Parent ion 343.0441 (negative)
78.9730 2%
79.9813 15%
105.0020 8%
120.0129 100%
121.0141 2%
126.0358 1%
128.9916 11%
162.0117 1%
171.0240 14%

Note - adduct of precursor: [M-H]-. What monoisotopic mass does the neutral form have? 344.0510. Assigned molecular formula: C13H14ClFN4O2S. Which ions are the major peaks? 128.9916 C6H3ClF-; 120.0129 C3H6NO2S-; 105.0020 C3H5O2S-; 79.9813 H2NO2S-. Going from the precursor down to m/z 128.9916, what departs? C7H10N4O2S. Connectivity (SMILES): N(Cc1cn(Cc2cccc(Cl)c2F)nn1)S(=O)(=O)C1CC1. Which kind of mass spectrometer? Bruker timsTOF Pro 2. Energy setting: 40 eV. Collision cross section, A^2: 180.7.
